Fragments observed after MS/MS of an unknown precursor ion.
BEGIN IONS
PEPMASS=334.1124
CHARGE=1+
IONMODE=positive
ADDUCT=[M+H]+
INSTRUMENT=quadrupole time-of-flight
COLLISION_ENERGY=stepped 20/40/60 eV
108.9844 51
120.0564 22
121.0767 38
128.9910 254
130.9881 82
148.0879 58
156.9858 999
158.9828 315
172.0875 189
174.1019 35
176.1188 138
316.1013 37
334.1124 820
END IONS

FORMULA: C17H17ClFN3O
NAME: 4-chloro-2-fluoro-N-[2-(piperidin-1-yl)pyridin-3-yl]benzamide
SMILES: O=C(Nc1cccnc1N1CCCCC1)c1ccc(Cl)cc1F
